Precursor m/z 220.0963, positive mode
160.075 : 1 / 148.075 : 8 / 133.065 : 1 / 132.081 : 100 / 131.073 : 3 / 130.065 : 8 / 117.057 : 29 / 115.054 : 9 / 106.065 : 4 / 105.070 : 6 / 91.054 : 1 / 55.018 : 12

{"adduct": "[M+H]+", "formula": "C12H13NO3", "precursor_ion": "C12H14NO3+", "groups": "carboxylic acid; lactam; benzene ring", "smiles": "O=C(O)CCN1C(=O)CCc2ccccc21", "name": "3-(2-oxo-1,2,3,4-tetrahydroquinolin-1-yl)propanoic acid", "instrument": "Orbitrap ID-X", "collision_energy": "NCE 60%"}
